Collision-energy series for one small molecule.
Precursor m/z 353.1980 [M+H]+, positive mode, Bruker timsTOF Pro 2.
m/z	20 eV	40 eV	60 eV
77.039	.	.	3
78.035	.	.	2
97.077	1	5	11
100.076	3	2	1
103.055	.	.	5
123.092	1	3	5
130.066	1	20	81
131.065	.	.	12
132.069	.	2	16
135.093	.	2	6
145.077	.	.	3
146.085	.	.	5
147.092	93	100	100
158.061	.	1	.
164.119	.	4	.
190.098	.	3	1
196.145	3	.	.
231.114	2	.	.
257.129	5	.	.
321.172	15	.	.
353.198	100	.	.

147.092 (C9H11N2+) becomes the base peak at high energy, while 353.198 (C20H25N4O2+) holds that role at low energy.
Assign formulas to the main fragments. 321.172 C19H21N4O+; 147.092 C9H11N2+; 132.069 C8H8N2+; 130.066 C9H8N+; 97.077 C5H9N2+
Molecular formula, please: C20H24N4O2
Common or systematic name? 1-[(2S,4R)-2-(4,5-dimethyl-1H-imidazol-2-yl)-4-methoxypyrrolidin-1-yl]-2-(1H-indol-3-yl)ethan-1-one
Suggested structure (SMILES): COC1CC(c2nc(C)c(C)[nH]2)N(C(=O)Cc2c[nH]c3ccccc23)C1
